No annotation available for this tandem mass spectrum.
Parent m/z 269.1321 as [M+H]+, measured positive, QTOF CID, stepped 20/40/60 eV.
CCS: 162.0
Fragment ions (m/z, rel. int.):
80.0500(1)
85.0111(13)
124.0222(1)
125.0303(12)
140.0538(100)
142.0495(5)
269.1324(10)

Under [M+H]+, neutral M equals 269.1321 - 1.0073 = 268.1248 Da.
For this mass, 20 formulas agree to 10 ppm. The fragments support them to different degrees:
C13H20N2O2S +1.0 ppm, 96%
C10H18F2N2O4 +5.1 ppm, 95%
C10H19ClF2N4 -6.7 ppm, 85%
C15H18F2O2 -9.9 ppm, 10%
Fragment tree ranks C13H20N2O2S first (+1.0 ppm, RDBE 5).
Major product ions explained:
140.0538 C7H10NS+, loss of C6H11NO2
125.0303 C6H7NS+, loss of C7H14NO2
Annotation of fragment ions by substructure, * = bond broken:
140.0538 *C(C)c1csc(CC)n1
Result: N-[1-(2-ethyl-1,3-thiazol-4-yl)ethyl]-1-hydroxycyclopentane-1-carboxamide | C13H20N2O2S | CCc1nc(C(C)NC(=O)C2(O)CCCC2)cs1
